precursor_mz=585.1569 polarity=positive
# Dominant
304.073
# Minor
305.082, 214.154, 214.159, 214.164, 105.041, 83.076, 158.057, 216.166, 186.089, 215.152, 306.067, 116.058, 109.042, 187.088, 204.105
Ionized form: [2M+Na]+. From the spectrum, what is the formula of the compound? C12H15N3O3S. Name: 4-{[2-(furan-2-yl)pyrrolidin-1-yl]sulfonyl}-1-methyl-1H-imidazole. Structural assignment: Cn1cnc(S(=O)(=O)N2CCCC2c2ccco2)c1. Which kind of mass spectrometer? Bruker timsTOF Pro 2. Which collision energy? 60 eV. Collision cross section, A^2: 227.2.
